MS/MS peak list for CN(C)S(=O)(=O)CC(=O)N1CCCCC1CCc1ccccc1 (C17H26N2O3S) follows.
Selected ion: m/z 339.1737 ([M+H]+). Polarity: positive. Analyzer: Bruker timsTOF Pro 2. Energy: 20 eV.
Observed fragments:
| Mass | Abund | label |
| :-: | :-: | :-: |
| 188.143 | 0.03 | C13H18N+ |
| 216.138 | 0.02 | C14H18NO+ |
| 230.154 | 0.06 | C15H20NO+ |
| 294.116 | 1.00 | C15H20NO3S+ |
| 296.114 | 0.07 |  |
| 339.174 | 0.11 | C17H27N2O3S+ |
Collision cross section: 172.3
